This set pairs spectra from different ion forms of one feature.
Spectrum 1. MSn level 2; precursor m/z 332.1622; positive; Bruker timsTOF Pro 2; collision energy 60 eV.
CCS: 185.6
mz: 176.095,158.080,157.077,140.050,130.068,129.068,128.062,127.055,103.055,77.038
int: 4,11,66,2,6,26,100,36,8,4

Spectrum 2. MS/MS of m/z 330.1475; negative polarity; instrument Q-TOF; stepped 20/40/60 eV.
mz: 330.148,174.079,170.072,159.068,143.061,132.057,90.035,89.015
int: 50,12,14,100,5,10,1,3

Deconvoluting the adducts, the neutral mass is 331.1549 from 332.1622 as [M+H]+; 331.1548 from 330.1475 as [M-H]-.
Formula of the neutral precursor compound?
C18H17N7
Fragment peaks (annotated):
from the [M-H]- precursor, 174.079 C8H8N5-; 170.072 C10H8N3-; 159.068 C8H7N4-; 143.061 C9H7N2-
SMILES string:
c1cc(-c2ccc(CNc3ccc4nnc(C5CC5)n4n3)cc2)[nH]n1
Which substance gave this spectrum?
3-cyclopropyl-N-{[4-(1H-pyrazol-5-yl)phenyl]methyl}-[1,2,4]triazolo[4,3-b]pyridazin-6-amine
